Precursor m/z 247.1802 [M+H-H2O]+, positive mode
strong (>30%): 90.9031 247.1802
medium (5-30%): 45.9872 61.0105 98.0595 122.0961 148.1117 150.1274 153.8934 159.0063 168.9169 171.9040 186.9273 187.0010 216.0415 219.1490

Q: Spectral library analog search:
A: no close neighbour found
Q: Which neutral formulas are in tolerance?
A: C15H24N2O2 (-1.1 ppm), C10H25ClN6 (+2.1 ppm), C8H24N8S (-3.7 ppm), C8H21FN8O (+4.7 ppm)
Q: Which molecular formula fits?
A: C15H24N2O2
Q: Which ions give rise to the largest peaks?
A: 219.1490 C13H19N2O+; 150.1274 C10H16N+; 148.1117 C10H14N+; 122.0961 C8H12N+; 98.0595 C5H8NO+
Q: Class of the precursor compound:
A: Matrine alkaloids
Q: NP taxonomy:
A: Alkaloids; Lysine alkaloids; Quinolizidine alkaloids
Q: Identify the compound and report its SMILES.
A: O=C1CCCC2C3CCC[N+]4([O-])CCCC(CN12)C34
Q: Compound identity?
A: Oxysophoridine
Q: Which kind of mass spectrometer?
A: Orbitrap ID-X, MSn scans merged into one pseudo-MS2
Q: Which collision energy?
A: stepped or merged NCE 20/40/45/60
